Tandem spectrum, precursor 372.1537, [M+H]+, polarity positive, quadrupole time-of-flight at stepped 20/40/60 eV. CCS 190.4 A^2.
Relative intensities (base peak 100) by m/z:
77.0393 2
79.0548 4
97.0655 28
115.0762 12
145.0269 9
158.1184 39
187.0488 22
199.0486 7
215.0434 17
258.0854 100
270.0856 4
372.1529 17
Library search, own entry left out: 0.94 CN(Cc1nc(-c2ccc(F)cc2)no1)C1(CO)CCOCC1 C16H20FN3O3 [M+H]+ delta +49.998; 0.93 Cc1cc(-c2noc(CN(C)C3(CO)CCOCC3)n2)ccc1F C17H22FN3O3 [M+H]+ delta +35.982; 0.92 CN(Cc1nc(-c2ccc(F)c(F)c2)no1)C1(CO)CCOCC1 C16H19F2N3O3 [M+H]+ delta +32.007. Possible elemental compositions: C19H24ClF2NO2 (+0.2 ppm), C17H20F3N3O3 (+2.0 ppm), C12H21N9O3S (-6.4 ppm); 83 CHNOPSFCl formulas within 10 ppm. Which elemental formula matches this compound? C17H20F3N3O3. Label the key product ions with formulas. 258.0854 C11H11F3N3O+, 158.1184 C8H16NO2+, 97.0655 C6H9O+. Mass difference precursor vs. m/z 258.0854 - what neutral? C6H10O2. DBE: 8. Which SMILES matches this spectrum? CN(Cc1nc(-c2ccc(C(F)(F)F)cc2)no1)C1(CO)CCOCC1.
